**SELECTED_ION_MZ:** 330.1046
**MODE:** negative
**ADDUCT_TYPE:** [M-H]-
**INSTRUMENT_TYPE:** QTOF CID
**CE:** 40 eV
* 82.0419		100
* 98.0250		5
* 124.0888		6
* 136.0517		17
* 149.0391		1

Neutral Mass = 331.1103
Formula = C15H17N5O2S
Precursor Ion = C15H16N5O2S-
Rdbe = 10
Smiles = CC(C)n1nccc1NC(=O)CCc1nc(-c2ccsc2)no1
